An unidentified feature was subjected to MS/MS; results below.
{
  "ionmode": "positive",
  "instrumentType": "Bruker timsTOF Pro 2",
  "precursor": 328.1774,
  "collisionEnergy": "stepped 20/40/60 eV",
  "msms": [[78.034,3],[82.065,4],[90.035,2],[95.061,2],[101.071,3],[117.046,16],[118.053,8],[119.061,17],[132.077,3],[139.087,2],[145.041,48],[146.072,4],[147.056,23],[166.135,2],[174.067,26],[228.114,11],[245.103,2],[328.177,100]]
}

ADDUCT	[M+H]+
FORMULA	C17H21N5O2
SMILES	O=C(c1ccc2nccn2c1)N1CCC(N2CCCNC2=O)CC1
NAME	1-(1-{imidazo[1,2-a]pyridine-6-carbonyl}piperidin-4-yl)-1,3-diazinan-2-one
